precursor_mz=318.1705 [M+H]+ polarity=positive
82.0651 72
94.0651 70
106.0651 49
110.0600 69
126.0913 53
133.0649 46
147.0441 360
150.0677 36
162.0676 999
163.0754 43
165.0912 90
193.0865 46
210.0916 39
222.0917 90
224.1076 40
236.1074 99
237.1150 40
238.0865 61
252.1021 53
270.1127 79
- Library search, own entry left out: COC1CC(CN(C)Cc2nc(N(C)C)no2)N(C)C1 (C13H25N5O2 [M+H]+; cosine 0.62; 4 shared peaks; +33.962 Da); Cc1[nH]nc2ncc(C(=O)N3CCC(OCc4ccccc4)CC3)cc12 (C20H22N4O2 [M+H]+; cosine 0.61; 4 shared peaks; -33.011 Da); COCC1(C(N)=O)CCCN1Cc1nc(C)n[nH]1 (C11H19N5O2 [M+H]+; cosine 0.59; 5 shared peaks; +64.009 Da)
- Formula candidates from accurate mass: C18H23NO4 (+1.6 ppm), C16H25F2NOS (+2.3 ppm), C19H19N5 (-2.6 ppm), C8H24FN7O3S (-4.1 ppm), C13H24ClN5O2 (+4.3 ppm); 14 CHNOPSFCl formulas within 5 ppm
- Which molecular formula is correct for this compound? C18H23NO4
- Calculated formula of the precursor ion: C18H24NO4+
- Assigned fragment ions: 270.1127 C16H16NO3+; 236.1074 C16H14NO+; 222.0917 C15H12NO+; 165.0912 C10H13O2+; 162.0676 C10H10O2+; 147.0441 C9H7O2+; 94.0651 C6H8N+; 82.0651 C5H8N+
- What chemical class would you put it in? Benzoquinolines
- Which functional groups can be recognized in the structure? alcohol; methoxy; tertiary amine; benzene ring
- Molecular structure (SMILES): COc1cc2c(cc1OC)C1C(O)C(OC)C=C3CCN(C2)C31
- Compound: Galanthine
- Instrument: Orbitrap ID-X
- CE: NCE 60
